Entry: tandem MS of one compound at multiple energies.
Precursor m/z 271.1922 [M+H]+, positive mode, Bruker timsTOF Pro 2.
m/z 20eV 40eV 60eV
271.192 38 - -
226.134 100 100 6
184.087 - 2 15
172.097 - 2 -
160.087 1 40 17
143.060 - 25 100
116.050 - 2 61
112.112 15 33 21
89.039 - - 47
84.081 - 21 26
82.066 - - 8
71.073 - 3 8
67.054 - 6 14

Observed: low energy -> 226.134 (C14H16N3+) base peak; high energy -> 143.060 (C9H7N2+) base peak.
1. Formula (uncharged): C16H22N4
2. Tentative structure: c1c(C)ccc2ncnc(NC3CCCC3N(C)C)c12
